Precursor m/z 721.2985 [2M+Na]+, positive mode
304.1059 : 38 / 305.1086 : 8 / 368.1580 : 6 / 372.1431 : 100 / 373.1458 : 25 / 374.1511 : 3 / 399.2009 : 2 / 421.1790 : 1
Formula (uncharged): C19H19N5O2. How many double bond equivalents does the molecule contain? 13. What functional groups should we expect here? amide, urea, benzene ring, pyrazole. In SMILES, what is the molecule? O=C(CCn1cccn1)Nc1ccc(NC(=O)Nc2ccccc2)cc1. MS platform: Bruker timsTOF Pro 2. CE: 20/40/60 eV combined. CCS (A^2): 264.2.
